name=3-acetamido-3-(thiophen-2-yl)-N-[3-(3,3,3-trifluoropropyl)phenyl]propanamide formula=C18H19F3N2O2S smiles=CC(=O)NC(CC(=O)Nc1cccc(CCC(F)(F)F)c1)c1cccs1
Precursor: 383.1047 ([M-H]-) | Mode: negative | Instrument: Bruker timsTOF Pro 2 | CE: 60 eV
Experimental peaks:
S (>30%): 168.063 [C9H8F2N-], 188.069 [C9H9F3N-], 148.057 [C9H7FN-], 128.051 [C9H6N-]
W (<5%): 109.013, 82.996 [C4H3S-]
